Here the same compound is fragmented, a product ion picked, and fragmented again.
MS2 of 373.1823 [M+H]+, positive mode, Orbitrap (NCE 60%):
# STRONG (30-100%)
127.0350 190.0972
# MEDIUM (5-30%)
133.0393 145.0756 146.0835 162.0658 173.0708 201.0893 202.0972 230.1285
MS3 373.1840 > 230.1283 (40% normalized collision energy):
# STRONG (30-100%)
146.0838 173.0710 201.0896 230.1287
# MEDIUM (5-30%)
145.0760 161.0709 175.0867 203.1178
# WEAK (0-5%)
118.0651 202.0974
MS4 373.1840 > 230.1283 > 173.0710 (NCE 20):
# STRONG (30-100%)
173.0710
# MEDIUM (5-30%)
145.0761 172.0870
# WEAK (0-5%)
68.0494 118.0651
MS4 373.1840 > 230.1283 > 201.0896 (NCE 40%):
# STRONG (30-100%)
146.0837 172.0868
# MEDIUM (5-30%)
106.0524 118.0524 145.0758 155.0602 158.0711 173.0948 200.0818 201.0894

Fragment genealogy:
C20H23F2N4O+ -(C7H7F2N)-> C13H16N3O+ -(C3H7N)-> C10H9N2O+
C20H23F2N4O+ -(C7H7F2N)-> C13H16N3O+ -(C2H5)-> C11H11N3O+
{"formula": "C20H22F2N4O", "smiles": "O=C(NC1CC1)c1ccc(N2CCC(NCc3ccc(F)c(F)c3)C2)nc1", "name": "N-CYCLOPROPYL-6-(3-{[(3,4-DIFLUOROPHENYL)METHYL]AMINO}PYRROLIDIN-1-YL)PYRIDINE-3-CARBOXAMIDE"}
